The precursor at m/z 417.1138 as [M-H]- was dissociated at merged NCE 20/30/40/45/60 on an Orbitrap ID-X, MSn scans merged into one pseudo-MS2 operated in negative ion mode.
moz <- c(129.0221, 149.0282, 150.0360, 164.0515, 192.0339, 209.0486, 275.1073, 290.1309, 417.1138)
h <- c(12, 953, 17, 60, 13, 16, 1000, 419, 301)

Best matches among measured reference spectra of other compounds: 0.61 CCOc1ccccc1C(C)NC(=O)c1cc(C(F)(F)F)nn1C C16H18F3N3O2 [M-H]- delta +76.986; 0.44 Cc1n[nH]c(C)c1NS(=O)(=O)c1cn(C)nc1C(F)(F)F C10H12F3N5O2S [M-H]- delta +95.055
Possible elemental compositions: C20H20ClFN4O3 (+0.7 ppm), C18H16F6N4O (-4.2 ppm), C23H27ClOS2 (+4.5 ppm); 111 CHNOPSFCl formulas within 5 ppm
Which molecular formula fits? C20H20ClFN4O3
Can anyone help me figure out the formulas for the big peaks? 290.1309 C15H17FN3O2-, 164.0515 C9H7FNO-
Top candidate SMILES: COc1ccc(F)c2[nH]c(C(=O)NC3CCN(C(=O)c4cc(Cl)c[nH]4)CC3)cc12
